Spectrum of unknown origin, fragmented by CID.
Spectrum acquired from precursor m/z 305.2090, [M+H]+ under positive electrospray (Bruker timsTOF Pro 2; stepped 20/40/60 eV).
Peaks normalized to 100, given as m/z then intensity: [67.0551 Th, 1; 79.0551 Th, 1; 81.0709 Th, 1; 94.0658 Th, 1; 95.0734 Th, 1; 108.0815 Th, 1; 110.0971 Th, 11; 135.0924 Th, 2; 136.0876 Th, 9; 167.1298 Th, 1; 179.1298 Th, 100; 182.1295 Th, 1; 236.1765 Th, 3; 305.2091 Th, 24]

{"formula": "C15H24N6O", "smiles": "CC(C)(C)c1nc(CN2CCCC(Cn3cncn3)C2)no1"}
